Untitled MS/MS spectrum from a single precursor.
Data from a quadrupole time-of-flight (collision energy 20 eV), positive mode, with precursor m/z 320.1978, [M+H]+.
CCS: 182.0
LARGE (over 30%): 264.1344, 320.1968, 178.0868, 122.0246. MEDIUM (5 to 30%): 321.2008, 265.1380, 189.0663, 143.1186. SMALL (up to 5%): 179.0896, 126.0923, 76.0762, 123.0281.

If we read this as [M+H]+, the neutral should be 320.1978 - 1.0073 = 319.1905 Da.
Note: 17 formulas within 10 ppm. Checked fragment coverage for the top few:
C15H30NO4P -2.3 ppm, 48%
C17H25N3O3 +2.9 ppm, 86%
C12H26ClN7O +5.6 ppm, 86%
C11H26N7O2P +6.2 ppm, 47%
C10H22FN9O2 +7.8 ppm, 49%
Parsimony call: C17H25N3O3 (+2.9 ppm, RDBE 7) beats C12H26ClN7O, which covers the fragments equally but needs more heteroatom kinds.
Fragment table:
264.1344 C13H18N3O3+, loss of butene (C4H8)
189.0663 C10H9N2O2+, loss of C7H17NO
178.0868 C10H12NO2+, loss of C7H14N2O
143.1186 C7H15N2O+, loss of C10H11NO2
122.0246 C6H4NO2+, loss of C11H22N2O
Substructures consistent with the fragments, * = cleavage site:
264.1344 *Oc1ncccc1C(=O)N1CC2OCCN(C)C2C1
178.0868 *C(=O)c1cccnc1OCC(C)C
143.1186 *N1CC2OCCN(C)C2C1
122.0246 *Oc1ncccc1C(*)=O
Final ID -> c1ccnc(OCC(C)C)c1C(=O)N1CC2OCCN(C)C2C1 | C17H25N3O3
